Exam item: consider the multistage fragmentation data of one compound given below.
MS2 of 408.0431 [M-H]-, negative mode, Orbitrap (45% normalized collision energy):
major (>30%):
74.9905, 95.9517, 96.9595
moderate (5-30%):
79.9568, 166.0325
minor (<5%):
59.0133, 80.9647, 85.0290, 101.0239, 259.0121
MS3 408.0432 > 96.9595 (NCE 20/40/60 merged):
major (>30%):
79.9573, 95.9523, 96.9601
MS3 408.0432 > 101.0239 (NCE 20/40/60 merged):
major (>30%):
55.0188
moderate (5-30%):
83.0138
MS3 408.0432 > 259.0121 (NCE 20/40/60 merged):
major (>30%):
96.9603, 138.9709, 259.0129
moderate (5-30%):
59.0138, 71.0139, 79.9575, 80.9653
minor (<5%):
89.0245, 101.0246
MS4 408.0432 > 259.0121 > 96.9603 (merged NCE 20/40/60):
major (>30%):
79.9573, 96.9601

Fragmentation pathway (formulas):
C14H18NO9S2- -(C14H17NO5S)-> HO4S-
C14H18NO9S2- -(C10H13NO6S2)-> C4H5O3-
1. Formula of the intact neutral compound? C14H19NO9S2
2. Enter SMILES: O=S(=O)(O)ON=C(Cc1ccccc1)SC1OC(CO)C(O)C(O)C1O
3. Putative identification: Glucotropaeolin
4. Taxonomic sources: Lepidium sativum, Lepidium meyenii and others
